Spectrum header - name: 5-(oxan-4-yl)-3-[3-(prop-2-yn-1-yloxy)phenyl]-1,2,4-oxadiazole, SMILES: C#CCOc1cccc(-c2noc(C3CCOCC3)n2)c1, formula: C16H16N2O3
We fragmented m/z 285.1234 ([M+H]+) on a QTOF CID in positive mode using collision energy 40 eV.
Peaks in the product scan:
65.039:0.14 "C5H5+"
67.055:0.90 "C5H7+"
77.039:0.13 "C6H5+"
85.065:1.00 "C5H9O+"
103.054:0.20 "C8H7+"
128.050:0.14
134.048:0.26 "C7H6N2O+"
173.071:0.11 "C10H9N2O+"
